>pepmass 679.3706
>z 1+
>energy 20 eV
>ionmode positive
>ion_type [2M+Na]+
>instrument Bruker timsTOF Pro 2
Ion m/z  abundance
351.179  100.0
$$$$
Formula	C18H24N4O2
Fragments	351.179 C18H24N4NaO2+
